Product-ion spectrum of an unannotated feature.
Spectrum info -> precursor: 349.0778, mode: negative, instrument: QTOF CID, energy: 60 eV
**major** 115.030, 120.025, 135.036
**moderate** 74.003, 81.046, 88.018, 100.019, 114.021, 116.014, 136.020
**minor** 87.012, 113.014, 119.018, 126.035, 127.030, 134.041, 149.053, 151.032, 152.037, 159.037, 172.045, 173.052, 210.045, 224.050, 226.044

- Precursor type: [M-H]-
- Exact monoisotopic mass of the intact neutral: 350.0849
- Provide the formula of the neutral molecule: C15H15FN4O3S
- Moieties: nitrile, sulfonamide, benzene ring, pyrazole, aryl fluoride
- Give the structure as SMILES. Cn1cc(C2OCCC2NS(=O)(=O)c2cccc(F)c2C#N)cn1
- Common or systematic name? 2-cyano-3-fluoro-N-[(2R,3S)-2-(1-methyl-1H-pyrazol-4-yl)oxolan-3-yl]benzene-1-sulfonamide
